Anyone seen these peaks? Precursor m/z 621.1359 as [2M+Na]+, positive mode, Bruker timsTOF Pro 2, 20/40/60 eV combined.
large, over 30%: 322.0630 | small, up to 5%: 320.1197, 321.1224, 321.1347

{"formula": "C12H14FN3O3S", "fragments": "322.0630 C12H14FN3NaO3S+"}
